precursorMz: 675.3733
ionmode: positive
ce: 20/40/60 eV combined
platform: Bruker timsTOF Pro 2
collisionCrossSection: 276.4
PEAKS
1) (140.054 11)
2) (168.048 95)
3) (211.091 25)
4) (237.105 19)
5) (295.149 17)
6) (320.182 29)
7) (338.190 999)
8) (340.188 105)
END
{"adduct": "[2M+H]+", "neutral_mass": "337.1824", "formula": "C17H27N3O2S", "rdbe": "6", "groups": "amide, alcohol, tertiary amine, piperazine, thiazole", "name": "2-[4-(2-tert-butyl-1,3-thiazole-5-carbonyl)piperazin-1-yl]cyclopentan-1-ol", "smiles": "CC(C)(C)c1ncc(C(=O)N2CCN(C3CCCC3O)CC2)s1"}
